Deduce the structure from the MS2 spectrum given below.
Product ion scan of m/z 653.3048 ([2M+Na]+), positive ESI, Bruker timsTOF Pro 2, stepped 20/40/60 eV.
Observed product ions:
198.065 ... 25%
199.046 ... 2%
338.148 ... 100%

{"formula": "C17H21N3O3", "smiles": "C(C(=O)O)C1(NC(=O)c2cn3ccc(C)cc3n2)CCCCC1"}
